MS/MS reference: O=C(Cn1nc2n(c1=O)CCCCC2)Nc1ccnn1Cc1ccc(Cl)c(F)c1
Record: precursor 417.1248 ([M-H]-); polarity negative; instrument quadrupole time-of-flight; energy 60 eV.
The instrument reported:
ProductMz,Abundance
152.083,100
108.020,92
81.033,57
224.039,31
183.013,30
94.041,29
128.992,26
108.985,11
CCS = 193.2
